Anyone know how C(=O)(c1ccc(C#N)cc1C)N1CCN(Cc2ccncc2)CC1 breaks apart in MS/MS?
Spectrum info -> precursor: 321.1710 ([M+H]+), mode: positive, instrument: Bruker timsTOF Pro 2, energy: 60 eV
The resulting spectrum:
strong (>30%): 116.0501 [C8H6N+] 80.0503 [C5H6N+] 89.0393 [C7H5+] 144.0457 [C9H6NO+]
medium (5-30%): 93.0579 [C6H7N+] 106.0656 [C7H8N+]
CCS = 195.4
